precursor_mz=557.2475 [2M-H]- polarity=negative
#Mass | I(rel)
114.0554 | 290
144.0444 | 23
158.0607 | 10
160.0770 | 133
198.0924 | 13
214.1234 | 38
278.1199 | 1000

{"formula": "C15H18FNO3", "fragments": "278.1199 C15H17FNO3-; 160.0770 C10H10NO-; 114.0554 C5H8NO2-", "groups": "carboxylic acid; amide; benzene ring; pyrrolidine; aryl fluoride", "smiles": "CC(CC(=O)N1CCC(C(=O)O)C1)c1ccccc1F", "instrument": "Bruker timsTOF Pro 2", "collision_energy": "20/40/60 eV combined", "ccs": "230.2"}
